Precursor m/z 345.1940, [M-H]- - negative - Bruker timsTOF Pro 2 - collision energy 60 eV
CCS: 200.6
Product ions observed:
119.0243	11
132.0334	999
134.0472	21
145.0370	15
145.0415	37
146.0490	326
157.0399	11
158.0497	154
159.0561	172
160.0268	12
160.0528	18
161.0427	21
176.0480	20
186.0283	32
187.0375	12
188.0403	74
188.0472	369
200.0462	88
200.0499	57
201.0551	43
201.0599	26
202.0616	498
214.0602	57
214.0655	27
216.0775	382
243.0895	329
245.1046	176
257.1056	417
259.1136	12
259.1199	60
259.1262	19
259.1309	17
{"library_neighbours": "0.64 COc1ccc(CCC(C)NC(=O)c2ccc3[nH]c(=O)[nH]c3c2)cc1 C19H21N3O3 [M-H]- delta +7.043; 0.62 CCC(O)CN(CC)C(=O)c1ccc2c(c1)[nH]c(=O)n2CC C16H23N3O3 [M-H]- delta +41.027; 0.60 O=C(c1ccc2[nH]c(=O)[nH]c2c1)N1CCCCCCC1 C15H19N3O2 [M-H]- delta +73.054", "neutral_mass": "346.2005", "formula": "C18H26N4O3", "smiles": "CC(C)(C)C(O)CN1CCN(C(=O)c2ccc3[nH]c(=O)[nH]c3c2)CC1"}
